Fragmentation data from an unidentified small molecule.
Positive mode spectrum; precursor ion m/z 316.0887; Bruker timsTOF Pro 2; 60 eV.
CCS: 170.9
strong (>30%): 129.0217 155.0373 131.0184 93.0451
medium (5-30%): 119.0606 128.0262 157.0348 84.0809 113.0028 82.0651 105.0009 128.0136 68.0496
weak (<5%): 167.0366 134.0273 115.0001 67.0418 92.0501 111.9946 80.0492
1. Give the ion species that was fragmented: [M+H]+
2. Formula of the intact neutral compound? C13H18ClN3O2S
3. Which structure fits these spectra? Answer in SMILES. O=S(=O)(C1CC1)N1CCC(Nc2ccncc2Cl)CC1
